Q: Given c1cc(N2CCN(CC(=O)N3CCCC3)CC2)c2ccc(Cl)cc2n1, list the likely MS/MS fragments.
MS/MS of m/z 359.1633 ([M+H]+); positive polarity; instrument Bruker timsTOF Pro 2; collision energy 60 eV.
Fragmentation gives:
	mass=84.0808, height=27
	mass=143.0730, height=24
	mass=156.0690, height=29
	mass=163.0187, height=23
	mass=164.0267, height=43
	mass=169.0768, height=53
	mass=177.0347, height=100
	mass=182.0844, height=43
	mass=191.0377, height=58
	mass=205.0537, height=86
Collision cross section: 191.3
